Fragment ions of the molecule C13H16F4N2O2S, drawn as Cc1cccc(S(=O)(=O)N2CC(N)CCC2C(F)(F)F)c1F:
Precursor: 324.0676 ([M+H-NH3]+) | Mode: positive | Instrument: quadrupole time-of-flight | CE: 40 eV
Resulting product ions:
LARGE [over 30%]: [109.045 [C7H6F+]]
MEDIUM [5 to 30%]: [83.029 125.040 173.006]
Ion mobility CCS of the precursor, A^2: 152.6
